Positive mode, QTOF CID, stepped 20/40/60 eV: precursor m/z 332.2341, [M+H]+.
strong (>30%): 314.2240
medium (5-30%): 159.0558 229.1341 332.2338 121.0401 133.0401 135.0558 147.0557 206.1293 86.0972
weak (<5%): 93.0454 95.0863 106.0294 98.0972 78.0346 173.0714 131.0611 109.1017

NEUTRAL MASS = 331.2260
FORMULA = C19H29N3O2
SMILES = O=C(c1cccnc1NCC1(O)CCCCCC1)N1CCCCC1
